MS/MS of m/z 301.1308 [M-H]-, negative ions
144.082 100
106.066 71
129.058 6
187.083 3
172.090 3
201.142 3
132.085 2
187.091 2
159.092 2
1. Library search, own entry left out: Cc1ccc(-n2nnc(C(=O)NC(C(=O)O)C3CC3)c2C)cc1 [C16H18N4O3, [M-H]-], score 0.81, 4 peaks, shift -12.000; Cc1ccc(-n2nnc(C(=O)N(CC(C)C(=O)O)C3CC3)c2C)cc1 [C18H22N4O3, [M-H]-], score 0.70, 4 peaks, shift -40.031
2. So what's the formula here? C15H18N4O3
3. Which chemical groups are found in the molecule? carboxylic acid; amide; benzene ring
4. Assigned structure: n1nn(-c2cccc(C)c2)c(C)c1C(=O)NCC(C)C(=O)O
5. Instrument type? Bruker timsTOF Pro 2
6. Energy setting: 40 eV
7. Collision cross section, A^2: 182.9
